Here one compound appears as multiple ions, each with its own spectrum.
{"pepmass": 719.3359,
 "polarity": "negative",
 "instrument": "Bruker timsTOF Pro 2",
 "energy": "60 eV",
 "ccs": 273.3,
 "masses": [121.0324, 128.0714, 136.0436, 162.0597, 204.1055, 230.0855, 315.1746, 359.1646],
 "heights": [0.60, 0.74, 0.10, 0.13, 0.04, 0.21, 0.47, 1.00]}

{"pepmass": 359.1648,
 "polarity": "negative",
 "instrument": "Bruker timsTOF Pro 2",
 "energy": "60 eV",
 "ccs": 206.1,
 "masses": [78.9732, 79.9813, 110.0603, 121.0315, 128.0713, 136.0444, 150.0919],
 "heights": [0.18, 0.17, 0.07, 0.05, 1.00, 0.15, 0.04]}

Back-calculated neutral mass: 360.1716 from 719.3359 as [2M-H]-, 360.1721 from 359.1648 as [M-H]-.
Which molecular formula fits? C16H28N2O5S
Annotate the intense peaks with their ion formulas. from the [M-H]- precursor, 136.0444 C4H10NO2S-, 128.0713 C6H10NO2-, 110.0603 C6H8NO-, 79.9813 H2NO2S-, 78.9732 HNO2S-
Which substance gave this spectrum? 1-[1-(butane-1-sulfonyl)piperidine-4-carbonyl]piperidine-2-carboxylic acid
Resolved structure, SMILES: CCCCS(=O)(=O)N1CCC(C(=O)N2CCCCC2C(=O)O)CC1
